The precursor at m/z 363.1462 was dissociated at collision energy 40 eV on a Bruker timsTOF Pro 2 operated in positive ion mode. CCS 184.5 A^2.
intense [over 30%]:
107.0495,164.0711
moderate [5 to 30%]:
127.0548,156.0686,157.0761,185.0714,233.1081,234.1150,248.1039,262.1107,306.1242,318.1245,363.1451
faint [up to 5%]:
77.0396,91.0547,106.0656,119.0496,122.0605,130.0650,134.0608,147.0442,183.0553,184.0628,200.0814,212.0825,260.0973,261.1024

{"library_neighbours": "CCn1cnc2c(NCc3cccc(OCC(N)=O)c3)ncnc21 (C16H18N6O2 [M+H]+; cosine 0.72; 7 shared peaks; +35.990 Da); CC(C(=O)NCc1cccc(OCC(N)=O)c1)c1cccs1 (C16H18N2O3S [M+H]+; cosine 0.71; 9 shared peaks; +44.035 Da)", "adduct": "[M+H]+", "formula": "C20H18N4O3", "fragments": "318.1245 C19H16N3O2+, 306.1242 C18H16N3O2+, 185.0714 C11H9N2O+, 164.0711 C9H10NO2+, 157.0761 C10H9N2+, 156.0686 C10H8N2+, 107.0495 C7H7O+, 77.0396 C6H5+", "diagnostic_ions": "91.0547 = benzyl/tropylium; 77.0396 = phenyl", "smiles": "NC(=O)COc1cccc(CNC(=O)c2cnnc(-c3ccccc3)c2)c1"}
